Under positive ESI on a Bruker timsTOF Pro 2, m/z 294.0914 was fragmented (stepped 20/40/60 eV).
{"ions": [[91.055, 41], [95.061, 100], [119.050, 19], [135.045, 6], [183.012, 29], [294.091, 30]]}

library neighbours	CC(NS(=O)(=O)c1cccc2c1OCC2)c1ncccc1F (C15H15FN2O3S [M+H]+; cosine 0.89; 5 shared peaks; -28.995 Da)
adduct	[M+H]+
formula	C13H15N3O3S
smiles	O=S(=O)(NCCc1cn[nH]c1)c1cccc2c1OCC2
name	N-[2-(1H-pyrazol-4-yl)ethyl]-2,3-dihydro-1-benzofuran-7-sulfonamide
